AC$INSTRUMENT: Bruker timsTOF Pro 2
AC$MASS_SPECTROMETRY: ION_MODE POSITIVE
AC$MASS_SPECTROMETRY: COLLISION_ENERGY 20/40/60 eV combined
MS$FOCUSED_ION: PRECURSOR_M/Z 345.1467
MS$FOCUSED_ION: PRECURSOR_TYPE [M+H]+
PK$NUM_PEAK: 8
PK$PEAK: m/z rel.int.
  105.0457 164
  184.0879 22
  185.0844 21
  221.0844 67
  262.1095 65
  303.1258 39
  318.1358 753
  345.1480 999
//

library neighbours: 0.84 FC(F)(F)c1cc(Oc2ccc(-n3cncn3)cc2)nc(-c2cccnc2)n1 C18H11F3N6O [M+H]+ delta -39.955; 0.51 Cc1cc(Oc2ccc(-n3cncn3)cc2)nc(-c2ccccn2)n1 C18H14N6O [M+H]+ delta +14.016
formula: C19H16N6O
precursor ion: C19H17N6O+
fragments: 105.0457 C6H5N2+
smiles: Cc1nc(-c2cccnc2)nc(Oc2ccc(-n3cncn3)cc2)c1C
